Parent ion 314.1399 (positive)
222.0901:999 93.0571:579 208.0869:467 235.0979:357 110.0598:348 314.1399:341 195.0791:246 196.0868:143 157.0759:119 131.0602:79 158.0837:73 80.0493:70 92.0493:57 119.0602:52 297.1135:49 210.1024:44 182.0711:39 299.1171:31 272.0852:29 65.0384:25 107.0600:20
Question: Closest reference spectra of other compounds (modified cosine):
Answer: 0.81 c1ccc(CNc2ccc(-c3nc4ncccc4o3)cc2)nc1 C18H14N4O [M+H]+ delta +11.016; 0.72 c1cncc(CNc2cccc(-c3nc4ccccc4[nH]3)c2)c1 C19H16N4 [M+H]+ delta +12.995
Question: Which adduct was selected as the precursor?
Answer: [M+H]+
Question: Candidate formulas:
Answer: C11H16F5N5 (+0.1 ppm), C19H15N5 (-0.4 ppm), C12H25Cl2N3O2 (+0.8 ppm), C8H20FN7O3S (-2.0 ppm); 18 CHNOPSFCl formulas within 5 ppm
Question: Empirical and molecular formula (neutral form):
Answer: C19H15N5
Question: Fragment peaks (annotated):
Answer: 235.0979 C14H11N4+, 222.0901 C13H10N4+, 208.0869 C13H10N3+, 195.0791 C12H9N3+, 93.0571 C6H7N+
Question: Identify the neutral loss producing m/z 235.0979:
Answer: C5H5N
Question: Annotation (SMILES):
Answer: Cc1cc(NCc2ccccn2)n2c(nc3ccccc32)c1C#N
Question: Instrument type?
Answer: Orbitrap ID-X
Question: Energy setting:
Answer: 45% (normalized)
